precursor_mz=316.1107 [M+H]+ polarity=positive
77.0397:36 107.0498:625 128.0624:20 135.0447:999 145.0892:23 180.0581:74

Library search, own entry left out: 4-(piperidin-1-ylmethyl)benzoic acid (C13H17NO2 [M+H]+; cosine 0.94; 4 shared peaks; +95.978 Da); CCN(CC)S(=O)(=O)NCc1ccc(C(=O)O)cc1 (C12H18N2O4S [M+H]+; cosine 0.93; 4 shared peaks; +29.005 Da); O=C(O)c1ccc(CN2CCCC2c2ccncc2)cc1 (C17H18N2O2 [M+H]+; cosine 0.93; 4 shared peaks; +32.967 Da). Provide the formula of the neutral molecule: C18H18ClNO2. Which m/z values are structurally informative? 77.0397 = phenyl. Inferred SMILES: O=C(O)c1ccc(CN2CCC(c3ccc(Cl)cc3)C2)cc1. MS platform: Bruker timsTOF Pro 2. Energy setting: 40 eV. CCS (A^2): 182.2.
